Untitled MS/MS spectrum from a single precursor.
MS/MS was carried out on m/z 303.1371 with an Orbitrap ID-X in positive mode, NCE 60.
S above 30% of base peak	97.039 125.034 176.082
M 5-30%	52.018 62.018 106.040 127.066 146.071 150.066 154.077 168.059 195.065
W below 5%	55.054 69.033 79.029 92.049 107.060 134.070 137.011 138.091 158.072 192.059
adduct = [M+H]+
formula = C14H15FN6O
name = 5-fluoro-4-methyl-6-[4-(pyrazine-2-carbonyl)piperazin-1-yl]pyrimidine
smiles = Cc1ncnc(N2CCN(C(=O)c3cnccn3)CC2)c1F
